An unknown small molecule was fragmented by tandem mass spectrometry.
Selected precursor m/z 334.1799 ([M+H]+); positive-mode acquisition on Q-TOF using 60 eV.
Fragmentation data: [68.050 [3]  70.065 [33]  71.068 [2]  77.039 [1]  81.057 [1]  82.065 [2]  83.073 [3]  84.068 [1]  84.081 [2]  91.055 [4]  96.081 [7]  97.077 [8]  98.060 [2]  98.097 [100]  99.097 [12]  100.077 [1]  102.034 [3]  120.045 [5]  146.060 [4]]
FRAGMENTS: 98.097 C6H12N+; 97.077 C5H9N2+; 70.065 C4H8N+
FORMULA: C17H24ClN5
RDBE: 8
SMILES: Cc1c(Cl)cnc(N2CCN(C3CCCN(C)C3)CC2)c1C#N
